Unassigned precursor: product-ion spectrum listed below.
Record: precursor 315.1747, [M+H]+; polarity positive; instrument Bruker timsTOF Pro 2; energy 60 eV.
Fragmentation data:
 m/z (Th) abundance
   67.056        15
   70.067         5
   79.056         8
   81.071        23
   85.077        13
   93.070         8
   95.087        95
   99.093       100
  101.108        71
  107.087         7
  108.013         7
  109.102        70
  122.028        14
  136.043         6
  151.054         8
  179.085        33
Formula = C15H26N2O3S
Smiles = CS(=O)(=O)N1CCCN(C(=O)CC2CC3CCC2C3)CC1
